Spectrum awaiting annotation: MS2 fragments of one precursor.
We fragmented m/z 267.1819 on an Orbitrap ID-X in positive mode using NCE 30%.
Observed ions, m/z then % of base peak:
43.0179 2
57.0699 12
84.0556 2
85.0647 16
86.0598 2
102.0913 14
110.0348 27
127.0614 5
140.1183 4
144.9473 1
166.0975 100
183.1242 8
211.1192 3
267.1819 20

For [M+H]+ the neutral molecule weighs 267.1819 - 1.0073 = 266.1746.
Of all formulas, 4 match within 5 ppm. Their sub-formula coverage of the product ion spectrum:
C13H22N4O2 +1.3 ppm, 99%
C10H23FN4O3 -3.0 ppm, 24%
C8H23ClN8 +4.5 ppm, 71%
C11H27N2O3P -4.9 ppm, 24%
With C13H22N4O2, the peak at m/z 85.0647 becomes C5H9O+; with C8H23ClN8 it stays unassigned.
Selected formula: C13H22N4O2 (error +1.3 ppm, RDBE 5).
Reading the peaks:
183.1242 C8H15N4O+, loss of C5H8O
166.0975 C8H12N3O+, loss of C5H11NO
127.0614 C4H7N4O+, loss of C9H16O
110.0348 C4H4N3O+, loss of C9H19NO
102.0913 C5H12NO+, loss of C8H11N3O
85.0647 C5H9O+, loss of C8H14N4O
57.0699 C4H9+, loss of C9H14N4O2; butyl cation
Product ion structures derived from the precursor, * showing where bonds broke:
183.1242 *NC(=O)Nc1cnn(CC(C)C)c1
166.0975 *C(=O)Nc1cnn(CC(C)C)c1
127.0614 *NC(=O)Nc1cnn(*)c1
110.0348 *C(=O)Nc1cnn(*)c1
Conclusion: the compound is CC(C)Cn1cc(NC(=O)NC2(C)CCOC2)cn1, formula C13H22N4O2.
